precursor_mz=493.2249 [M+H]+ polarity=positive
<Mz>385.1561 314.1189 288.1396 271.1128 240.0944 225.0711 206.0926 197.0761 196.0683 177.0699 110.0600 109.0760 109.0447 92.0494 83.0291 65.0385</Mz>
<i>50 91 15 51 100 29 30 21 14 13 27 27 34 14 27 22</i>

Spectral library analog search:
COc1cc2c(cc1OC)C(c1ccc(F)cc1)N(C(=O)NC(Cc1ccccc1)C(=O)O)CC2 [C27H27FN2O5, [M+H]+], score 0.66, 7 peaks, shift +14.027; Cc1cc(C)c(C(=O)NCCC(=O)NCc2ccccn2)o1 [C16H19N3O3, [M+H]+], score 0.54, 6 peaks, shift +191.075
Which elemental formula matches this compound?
C27H29FN4O4
Annotated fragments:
385.1561 C21H22FN2O4+; 314.1189 C18H17FNO3+; 271.1128 C17H16FO2+
Connectivity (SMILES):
c1(OC)cc2c(cc1OC)CCN(C(=O)NC(C)C(=O)NCc1ccccn1)C2c1ccc(F)cc1
Which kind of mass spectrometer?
Orbitrap ID-X, MSn scans merged into one pseudo-MS2
CE:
NCE 20/30/40/60 merged
